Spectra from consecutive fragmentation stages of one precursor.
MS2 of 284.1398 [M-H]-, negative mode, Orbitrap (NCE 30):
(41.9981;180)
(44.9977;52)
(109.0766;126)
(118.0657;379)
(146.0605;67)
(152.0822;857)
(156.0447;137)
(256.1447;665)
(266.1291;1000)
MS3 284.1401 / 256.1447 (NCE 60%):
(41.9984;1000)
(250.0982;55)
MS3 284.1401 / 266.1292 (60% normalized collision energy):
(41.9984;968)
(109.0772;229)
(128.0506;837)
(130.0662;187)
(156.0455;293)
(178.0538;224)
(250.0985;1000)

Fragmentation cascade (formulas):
C16H18N3O2-, minus CO gives C15H18N3O-
C16H18N3O2-, minus H2O gives C16H16N3O-
{"formula": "C16H19N3O2", "smiles": "Cn1cc(C(=O)NC2c3ccccc3CC2O)c(CC)n1"}
